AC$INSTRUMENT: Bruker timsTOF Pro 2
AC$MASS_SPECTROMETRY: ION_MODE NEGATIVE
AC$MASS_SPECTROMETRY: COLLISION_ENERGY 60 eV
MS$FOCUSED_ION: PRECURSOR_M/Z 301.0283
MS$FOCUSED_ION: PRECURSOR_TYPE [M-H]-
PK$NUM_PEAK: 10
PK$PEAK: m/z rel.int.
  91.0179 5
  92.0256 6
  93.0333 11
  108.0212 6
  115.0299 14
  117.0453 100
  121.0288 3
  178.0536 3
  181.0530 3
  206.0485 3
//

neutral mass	302.0361
formula	C14H10N2O4S
groups	aniline nitrogen, nitrile, sulfonamide, benzene ring
smiles	N#Cc1ccccc1NS(=O)(=O)c1ccc2c(c1)OCO2
